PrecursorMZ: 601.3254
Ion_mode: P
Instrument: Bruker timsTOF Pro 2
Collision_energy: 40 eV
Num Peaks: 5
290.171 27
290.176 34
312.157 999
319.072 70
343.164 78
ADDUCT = [2M+Na]+
NEUTRAL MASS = 289.1678
FORMULA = C17H23NO3
PRECURSOR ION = C34H46N2NaO6+
FRAGMENTS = 312.157 C17H23NNaO3+
